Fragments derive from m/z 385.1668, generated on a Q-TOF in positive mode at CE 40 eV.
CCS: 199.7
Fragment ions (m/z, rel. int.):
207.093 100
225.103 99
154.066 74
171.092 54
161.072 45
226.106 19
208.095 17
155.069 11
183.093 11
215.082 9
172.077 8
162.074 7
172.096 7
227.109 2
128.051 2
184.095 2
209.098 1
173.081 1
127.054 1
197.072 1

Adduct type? [M+H]+. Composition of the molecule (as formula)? C23H20N4O2. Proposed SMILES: Cc1cccc2c(=O)n(CCC(=O)Nc3ccc(-c4ccccc4)cn3)cnc12. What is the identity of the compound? 3-(8-methyl-4-oxo-3,4-dihydroquinazolin-3-yl)-N-(5-phenylpyridin-2-yl)propanamide.
